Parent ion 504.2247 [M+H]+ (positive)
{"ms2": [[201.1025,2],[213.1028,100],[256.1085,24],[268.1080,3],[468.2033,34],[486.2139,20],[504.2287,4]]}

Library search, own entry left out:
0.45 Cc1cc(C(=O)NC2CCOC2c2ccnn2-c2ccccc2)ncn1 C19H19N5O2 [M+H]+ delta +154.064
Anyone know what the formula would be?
C27H29N5O5
Main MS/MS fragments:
486.2139 C27H28N5O4+; 468.2033 C27H26N5O3+; 256.1085 C14H14N3O2+; 213.1028 C13H13N2O+
What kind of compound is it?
Diazanaphthalenes / Benzodiazines
Biosynthetic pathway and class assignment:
Alkaloids; Anthranilic acid alkaloids; Quinazoline alkaloids
Structure, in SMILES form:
CC(C)C1(O)NC(=O)C(CC2(O)c3ccccc3N3C(=O)C(C)(C)NC32)n2c1nc1ccccc1c2=O
State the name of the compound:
Scequinadoline I
Found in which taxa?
Pseudallescheria boydii
Which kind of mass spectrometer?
Orbitrap ID-X
Which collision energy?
NCE 15
